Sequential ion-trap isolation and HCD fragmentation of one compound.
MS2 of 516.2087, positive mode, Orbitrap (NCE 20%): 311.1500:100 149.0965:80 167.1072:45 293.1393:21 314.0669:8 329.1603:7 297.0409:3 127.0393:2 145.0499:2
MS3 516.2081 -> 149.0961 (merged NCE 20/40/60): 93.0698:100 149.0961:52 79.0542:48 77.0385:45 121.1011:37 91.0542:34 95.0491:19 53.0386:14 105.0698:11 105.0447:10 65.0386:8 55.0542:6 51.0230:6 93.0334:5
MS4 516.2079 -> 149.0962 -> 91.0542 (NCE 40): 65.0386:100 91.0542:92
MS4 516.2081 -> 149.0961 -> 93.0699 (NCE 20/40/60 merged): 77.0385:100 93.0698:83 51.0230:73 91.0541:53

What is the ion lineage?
C23H34NO12+ -(C13H21NO11)-> C10H13O+ -(C3H6O)-> C7H7+
C23H34NO12+ -(C13H21NO11)-> C10H13O+ -(C3H4O)-> C7H9+
{"adduct": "[M+NH4]+", "formula": "C23H30O12", "class": "Lipids and lipid-like molecules > Saccharolipids", "np_class": "Shikimates and Phenylpropanoids > Phenolic acids (C6-C1)", "smiles": "CC(C)(O)C1CC=C(C(=O)OCC2OC(Oc3c(O)cc(C(=O)O)cc3O)C(O)C(O)C2O)CC1"}
